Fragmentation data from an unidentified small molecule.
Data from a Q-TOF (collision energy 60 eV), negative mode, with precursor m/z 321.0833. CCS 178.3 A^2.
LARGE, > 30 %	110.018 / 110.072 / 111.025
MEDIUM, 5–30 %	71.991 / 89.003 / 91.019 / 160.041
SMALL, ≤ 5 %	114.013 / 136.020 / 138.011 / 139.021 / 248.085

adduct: [M-H]-
formula: C14H15FN4O2S
smiles: Cc1nsc(N2CCN(C(=O)c3ccc(O)cc3F)CC2)n1
name: 3-fluoro-4-[4-(3-methyl-1,2,4-thiadiazol-5-yl)piperazine-1-carbonyl]phenol
